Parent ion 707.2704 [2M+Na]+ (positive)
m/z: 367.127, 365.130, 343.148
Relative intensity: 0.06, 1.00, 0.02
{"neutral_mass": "342.1402", "formula": "C19H22N2O2S", "rdbe": "10", "instrument": "Bruker timsTOF Pro 2", "collision_energy": "20/40/60 eV combined", "ccs": "255.1"}
